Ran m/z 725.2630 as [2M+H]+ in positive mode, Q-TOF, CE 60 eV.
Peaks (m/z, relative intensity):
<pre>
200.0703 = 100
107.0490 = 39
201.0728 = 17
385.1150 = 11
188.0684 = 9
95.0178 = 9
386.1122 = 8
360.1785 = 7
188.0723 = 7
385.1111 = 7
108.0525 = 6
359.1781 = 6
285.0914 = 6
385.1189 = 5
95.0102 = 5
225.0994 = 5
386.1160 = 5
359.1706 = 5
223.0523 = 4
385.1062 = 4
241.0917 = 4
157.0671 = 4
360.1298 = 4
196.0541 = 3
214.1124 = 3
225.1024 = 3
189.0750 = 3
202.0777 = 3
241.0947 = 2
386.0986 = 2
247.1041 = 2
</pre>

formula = C21H18N2O4
precursor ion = C42H37N4O8+
fragments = 200.0703 C12H10NO2+; 188.0723 C11H10NO2+; 107.0490 C7H7O+
groups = amide, benzene ring, furan
smiles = c1(NC(=O)c2ccco2)ccc(CNC(=O)C2Cc3ccccc3O2)cc1
name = N-{[4-(furan-2-amido)phenyl]methyl}-2,3-dihydro-1-benzofuran-2-carboxamide
